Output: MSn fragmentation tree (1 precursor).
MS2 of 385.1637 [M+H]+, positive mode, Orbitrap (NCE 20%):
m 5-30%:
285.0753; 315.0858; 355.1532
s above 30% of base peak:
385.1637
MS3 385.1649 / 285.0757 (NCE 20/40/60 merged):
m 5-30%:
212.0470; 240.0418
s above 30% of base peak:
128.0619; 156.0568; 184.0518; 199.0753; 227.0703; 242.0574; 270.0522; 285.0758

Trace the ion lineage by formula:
C22H25O6+, minus C6H12O gives C16H13O5+
- Write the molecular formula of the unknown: C22H24O6
- NP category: Shikimates and Phenylpropanoids > Lignans > Dibenzocyclooctadienes lignans
- Annotated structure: COc1c2c(cc3c1-c1c(cc4c(c1OC)OCO4)CC(C)C(C)C3)OCO2
- Molecule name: Schizandrin C
